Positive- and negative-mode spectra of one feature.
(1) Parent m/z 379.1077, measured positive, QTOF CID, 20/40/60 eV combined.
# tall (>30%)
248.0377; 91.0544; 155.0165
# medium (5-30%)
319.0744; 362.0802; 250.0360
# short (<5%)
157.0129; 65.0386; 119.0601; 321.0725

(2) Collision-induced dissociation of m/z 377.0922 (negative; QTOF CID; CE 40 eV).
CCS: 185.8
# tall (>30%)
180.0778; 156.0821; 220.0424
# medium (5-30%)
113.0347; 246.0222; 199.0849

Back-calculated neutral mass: 378.1004 from 379.1077 as [M+H]+; 378.0995 from 377.0922 as [M-H]-.
FORMULA	C16H18N4O5S
FRAGMENTS	from the [M-H]- precursor, 246.0222 C12H8NO3S-, 220.0424 C11H10NO2S-, 180.0778 C8H10N3O2-, 113.0347 C4H5N2O2-
SMILES	Cc1ccc(S(=O)(=O)n2ccc(C(=O)NCCC(=O)NC(N)=O)c2)cc1
